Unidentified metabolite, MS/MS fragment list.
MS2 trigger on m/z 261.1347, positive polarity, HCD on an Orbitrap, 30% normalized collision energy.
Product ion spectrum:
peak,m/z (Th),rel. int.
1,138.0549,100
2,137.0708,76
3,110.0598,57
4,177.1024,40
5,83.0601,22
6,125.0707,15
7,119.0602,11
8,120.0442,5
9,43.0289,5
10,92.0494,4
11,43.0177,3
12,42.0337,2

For [M+H]+ the neutral molecule weighs 261.1347 - 1.0073 = 260.1274.
Within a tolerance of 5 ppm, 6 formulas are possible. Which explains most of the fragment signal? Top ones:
C13H16N4O2 +0.4 ppm, 100%
C10H20ClF3N2 +2.7 ppm, 2%
C8H17ClN8 +3.7 ppm, 46%
C10H17FN4O3 -4.0 ppm, 83%
Formula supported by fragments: C13H16N4O2, +0.4 ppm, RDBE 8.
Fragments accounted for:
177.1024 C10H13N2O+, loss of C3H4N2O
137.0708 C7H9N2O+, loss of C6H8N2O
125.0707 C6H9N2O+, loss of C7H8N2O
120.0442 C7H6NO+, loss of C6H11N3O
119.0602 C7H7N2+, loss of C6H10N2O2
110.0598 C6H8NO+, loss of C7H9N3O
83.0601 C4H7N2+, loss of C9H10N2O2
Cleavage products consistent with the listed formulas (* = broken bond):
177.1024 *C(C)(C)NC(=O)c1cccc(C)n1
137.0708 *NC(=O)c1cccc(C)n1
125.0707 *C(C)(C)c1noc(C)n1
120.0442 *C(=O)c1cccc(C)n1
So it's Cc1cccc(C(=O)NC(C)(C)c2noc(C)n2)n1, which fits C13H16N4O2.
